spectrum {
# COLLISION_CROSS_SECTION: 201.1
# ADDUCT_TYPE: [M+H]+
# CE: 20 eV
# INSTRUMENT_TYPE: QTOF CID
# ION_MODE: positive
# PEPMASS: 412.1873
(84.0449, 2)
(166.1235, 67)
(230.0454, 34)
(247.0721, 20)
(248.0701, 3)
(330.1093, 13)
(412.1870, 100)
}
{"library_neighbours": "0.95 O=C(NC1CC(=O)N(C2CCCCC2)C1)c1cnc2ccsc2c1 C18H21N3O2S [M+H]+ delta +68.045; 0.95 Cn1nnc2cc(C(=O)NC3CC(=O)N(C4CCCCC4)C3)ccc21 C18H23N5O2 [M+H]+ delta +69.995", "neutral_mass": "411.1794", "candidate_formulas": "C28H23F2N (+0.4 ppm), C21H31FNO2PS (+0.8 ppm), C22H25N3O5 (+1.5 ppm), C25H24F3NO (-2.4 ppm); 113 CHNOPSFCl formulas within 10 ppm", "formula": "C22H25N3O5", "fragments": "330.1093 C16H16N3O5+, 247.0721 C12H11N2O4+, 230.0454 C12H8NO4+, 166.1235 C10H16NO+", "name": "N-(1-cyclohexyl-5-oxopyrrolidin-3-yl)-5-(2,3-dihydro-1,4-benzodioxin-6-yl)-1,3-oxazole-4-carboxamide", "smiles": "O=C(NC1CC(=O)N(C2CCCCC2)C1)c1ncoc1-c1ccc2c(c1)OCCO2"}
